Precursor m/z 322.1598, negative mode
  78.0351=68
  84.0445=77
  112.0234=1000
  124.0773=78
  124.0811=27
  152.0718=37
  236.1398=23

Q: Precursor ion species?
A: [M-H]-
Q: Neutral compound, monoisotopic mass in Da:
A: 323.1667
Q: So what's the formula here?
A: C16H25N3O2S
Q: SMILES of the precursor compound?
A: Cc1nc(C(C)(C)NC(=O)CCCNC(=O)C2CC2)sc1C
Q: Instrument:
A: Bruker timsTOF Pro 2
Q: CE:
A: 40 eV
Q: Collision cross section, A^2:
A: 186.8
